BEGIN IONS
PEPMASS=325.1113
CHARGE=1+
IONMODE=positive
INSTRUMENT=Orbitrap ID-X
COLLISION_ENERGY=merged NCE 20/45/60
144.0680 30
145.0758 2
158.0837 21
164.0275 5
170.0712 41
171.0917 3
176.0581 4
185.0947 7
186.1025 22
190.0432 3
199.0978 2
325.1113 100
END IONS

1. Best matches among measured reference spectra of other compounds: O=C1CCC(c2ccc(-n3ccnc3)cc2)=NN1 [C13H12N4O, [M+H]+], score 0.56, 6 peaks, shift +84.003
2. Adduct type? [M+H]+
3. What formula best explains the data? C17H16N4OS
4. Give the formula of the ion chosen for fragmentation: C17H17N4OS+
5. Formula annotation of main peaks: 186.1025 C11H12N3+, 185.0947 C11H11N3+, 170.0712 C10H8N3+, 158.0837 C10H10N2+, 144.0680 C9H8N2+
6. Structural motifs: amide, benzene ring, thiophene, imidazole
7. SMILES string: CC(=NNC(=O)Cc1cccs1)c1ccc(-n2ccnc2)cc1
